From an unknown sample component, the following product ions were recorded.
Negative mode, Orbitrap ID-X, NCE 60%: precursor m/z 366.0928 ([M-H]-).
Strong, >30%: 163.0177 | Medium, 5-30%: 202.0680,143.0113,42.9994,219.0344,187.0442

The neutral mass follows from [M-H]- as 366.0928 + 1.0073 = 367.1001 Da.
Allowing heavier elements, C17H14BF4NO3 fits at -0.6 ppm (RDBE 10).
Breaking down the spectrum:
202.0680 C10H9BNO3-, loss of C7H4F4
163.0177 C7H3F4-, loss of C10H10BNO3
143.0113 C7H2F3-, loss of C10H11BFNO3
42.9994 BO2-, loss of C17H13F4NO
Product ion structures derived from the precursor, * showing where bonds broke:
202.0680 *C(=O)Nc1ccc2c(c1)B(O)OC2(C)C
163.0177 *c1ccc(F)cc1C(F)(F)F
Likely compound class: Benzenoids > Benzene and substituted derivatives > Trifluoromethylbenzenes
Top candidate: Acoziborole, C17H14BF4NO3, SMILES CC1(C)OB(O)c2cc(NC(=O)c3ccc(F)cc3C(F)(F)F)ccc21
